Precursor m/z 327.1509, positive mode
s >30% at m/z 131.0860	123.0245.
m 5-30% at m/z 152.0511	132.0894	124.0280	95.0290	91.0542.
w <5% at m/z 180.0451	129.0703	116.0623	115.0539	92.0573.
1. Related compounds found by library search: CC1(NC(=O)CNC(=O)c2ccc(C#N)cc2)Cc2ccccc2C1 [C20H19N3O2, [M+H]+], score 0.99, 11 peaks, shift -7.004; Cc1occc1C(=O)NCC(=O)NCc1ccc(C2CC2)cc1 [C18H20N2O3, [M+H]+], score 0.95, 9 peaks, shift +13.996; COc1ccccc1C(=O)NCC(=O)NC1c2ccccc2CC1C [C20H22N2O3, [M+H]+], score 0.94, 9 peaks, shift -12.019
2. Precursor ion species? [M+H]+
3. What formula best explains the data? C19H19FN2O2
4. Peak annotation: 152.0511 C8H7FNO+, 131.0860 C10H11+, 129.0703 C10H9+, 123.0245 C7H4FO+, 116.0623 C9H8+, 95.0290 C6H4F+, 91.0542 C7H7+
5. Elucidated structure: CC1(NC(=O)CNC(=O)c2cccc(F)c2)Cc2ccccc2C1
6. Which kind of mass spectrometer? Bruker timsTOF Pro 2
7. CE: 40 eV
8. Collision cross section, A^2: 182.8
